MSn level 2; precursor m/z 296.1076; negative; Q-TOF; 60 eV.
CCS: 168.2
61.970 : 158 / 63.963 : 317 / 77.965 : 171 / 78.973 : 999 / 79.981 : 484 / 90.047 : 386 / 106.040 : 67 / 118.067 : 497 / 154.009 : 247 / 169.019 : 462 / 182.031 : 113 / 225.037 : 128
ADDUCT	[M-H]-
FORMULA	C13H19N3O3S
FRAGMENTS	169.019 C7H7NO2S-; 118.067 C8H8N-; 90.047 C7H6-; 79.981 H2NO2S-; 78.973 HNO2S-
GROUPS	sulfonamide; urea; benzene ring; pyrrolidine
SMILES	NS(=O)(=O)c1ccc(CCNC(=O)N2CCCC2)cc1
